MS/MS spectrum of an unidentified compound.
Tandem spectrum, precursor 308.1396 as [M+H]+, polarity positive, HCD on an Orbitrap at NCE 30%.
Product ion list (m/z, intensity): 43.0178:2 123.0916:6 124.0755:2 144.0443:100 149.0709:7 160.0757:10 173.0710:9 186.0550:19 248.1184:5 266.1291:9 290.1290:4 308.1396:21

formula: C18H17N3O2
smiles: Cc1cc(C)nc(NC(=O)c2c(-c3ccccc3)noc2C)c1
name: N-(4,6-dimethylpyridin-2-yl)-5-methyl-3-phenyl-1,2-oxazole-4-carboxamide
